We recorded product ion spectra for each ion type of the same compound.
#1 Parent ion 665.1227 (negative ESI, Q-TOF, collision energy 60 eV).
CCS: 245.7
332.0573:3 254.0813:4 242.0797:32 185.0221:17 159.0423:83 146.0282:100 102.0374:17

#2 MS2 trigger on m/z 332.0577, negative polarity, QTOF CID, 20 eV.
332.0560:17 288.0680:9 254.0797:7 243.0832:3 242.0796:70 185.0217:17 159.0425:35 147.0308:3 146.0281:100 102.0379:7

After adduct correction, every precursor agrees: 333.0650 from 665.1227 as [2M-H]-; 333.0650 from 332.0577 as [M-H]-.
Q: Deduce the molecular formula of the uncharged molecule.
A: C14H14F3NO3S
Q: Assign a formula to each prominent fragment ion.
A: from the [2M-H]- precursor, 242.0797 C12H11F3NO-; 185.0221 C9H4F3O-; 146.0282 C5H8NO2S-; 102.0374 C4H8NS-
Q: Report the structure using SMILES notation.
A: O=C(Cc1ccc(C(F)(F)F)cc1)NC1(C(=O)O)CCSC1
